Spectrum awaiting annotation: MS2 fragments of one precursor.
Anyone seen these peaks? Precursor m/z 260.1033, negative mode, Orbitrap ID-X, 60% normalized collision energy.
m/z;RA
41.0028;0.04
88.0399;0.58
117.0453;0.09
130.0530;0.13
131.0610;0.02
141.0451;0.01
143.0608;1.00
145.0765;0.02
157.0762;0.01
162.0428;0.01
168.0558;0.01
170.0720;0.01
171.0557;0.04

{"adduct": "[M-H]-", "formula": "C13H15N3O3", "smiles": "CC(NC(=O)CCc1nc2ccccc2[nH]1)C(=O)O"}
